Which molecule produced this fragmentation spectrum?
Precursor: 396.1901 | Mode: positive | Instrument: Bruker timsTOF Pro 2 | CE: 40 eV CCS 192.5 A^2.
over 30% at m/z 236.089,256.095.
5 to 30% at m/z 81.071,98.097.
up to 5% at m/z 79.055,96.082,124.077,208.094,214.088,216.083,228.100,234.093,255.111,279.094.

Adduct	[M+H]+
Formula	C20H24F3N3O2
Smiles	N1(CC(NC(=O)N2CC3CC2(C)C3)c2cccc(C(F)(F)F)c2)CCCC1=O
